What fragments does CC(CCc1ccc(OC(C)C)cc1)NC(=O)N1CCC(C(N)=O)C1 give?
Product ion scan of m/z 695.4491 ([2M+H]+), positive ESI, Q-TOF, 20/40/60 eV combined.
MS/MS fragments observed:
86.062[3];
98.061[12];
107.050[4];
115.087[56];
141.067[8];
149.097[3];
158.092[3];
348.229[100]
